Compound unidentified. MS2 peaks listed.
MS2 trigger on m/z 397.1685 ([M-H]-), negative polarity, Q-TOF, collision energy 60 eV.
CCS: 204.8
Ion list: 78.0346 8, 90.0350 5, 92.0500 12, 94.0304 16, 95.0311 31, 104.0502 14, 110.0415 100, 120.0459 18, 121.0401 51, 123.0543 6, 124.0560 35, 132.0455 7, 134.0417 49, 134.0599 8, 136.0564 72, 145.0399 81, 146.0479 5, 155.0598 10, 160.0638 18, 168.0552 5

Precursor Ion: C21H22FN4O3-
Fragments: 145.0399 C8H5N2O-, 136.0564 C8H7FN-, 110.0415 C6H5FN-
Formula: C21H23FN4O3
Name: 6-[(1-{[4-(4-fluorophenyl)piperazin-1-yl]methyl}cyclopropyl)carbamoyl]pyridine-3-carboxylic acid
Smiles: O=C(O)c1ccc(C(=O)NC2(CN3CCN(c4ccc(F)cc4)CC3)CC2)nc1
